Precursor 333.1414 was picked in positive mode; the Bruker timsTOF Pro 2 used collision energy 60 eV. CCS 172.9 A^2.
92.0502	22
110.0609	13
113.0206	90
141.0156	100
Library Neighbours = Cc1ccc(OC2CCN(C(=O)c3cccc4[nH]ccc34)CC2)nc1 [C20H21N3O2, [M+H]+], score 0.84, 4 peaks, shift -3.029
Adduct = [M+H]+
Formula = C18H18F2N2O2
Groups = amide, benzene ring, pyridine, piperidine, aryl fluoride
Smiles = Cc1cccc(OC2CCN(C(=O)c3ccc(F)c(F)c3)CC2)n1
Name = 2-{[1-(3,4-difluorobenzoyl)piperidin-4-yl]oxy}-6-methylpyridine
